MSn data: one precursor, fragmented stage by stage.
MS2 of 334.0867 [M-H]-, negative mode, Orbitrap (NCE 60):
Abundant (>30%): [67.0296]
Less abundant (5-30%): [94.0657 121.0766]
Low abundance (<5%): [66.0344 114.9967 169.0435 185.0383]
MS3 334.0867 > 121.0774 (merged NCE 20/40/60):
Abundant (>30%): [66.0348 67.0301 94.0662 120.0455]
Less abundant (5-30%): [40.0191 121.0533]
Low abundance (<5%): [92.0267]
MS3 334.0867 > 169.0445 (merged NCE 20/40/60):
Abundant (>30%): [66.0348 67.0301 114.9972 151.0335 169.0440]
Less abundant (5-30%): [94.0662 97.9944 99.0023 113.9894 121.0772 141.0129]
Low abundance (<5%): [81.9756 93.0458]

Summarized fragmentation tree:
C15H16N3O4S- -(C8H7NO4S)-> C7H9N2-
C15H16N3O4S- -(C8H7NO3)-> C7H9N2OS-
- What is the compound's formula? C15H17N3O4S
- Predicted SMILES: CN(c1ccc(C(=O)O)cc1)S(=O)(=O)c1ccnn1C1CCC1
